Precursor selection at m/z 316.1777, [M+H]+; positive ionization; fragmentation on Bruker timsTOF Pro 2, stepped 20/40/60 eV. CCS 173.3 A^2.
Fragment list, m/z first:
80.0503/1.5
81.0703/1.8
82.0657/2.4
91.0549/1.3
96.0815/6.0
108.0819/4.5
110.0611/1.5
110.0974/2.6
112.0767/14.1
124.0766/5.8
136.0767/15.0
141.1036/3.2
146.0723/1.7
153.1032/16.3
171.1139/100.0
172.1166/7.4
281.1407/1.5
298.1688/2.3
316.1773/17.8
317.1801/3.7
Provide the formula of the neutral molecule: C16H21N5O2. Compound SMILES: NC(=O)CC1(O)CCCN(Cc2nncn2-c2ccccc2)C1.
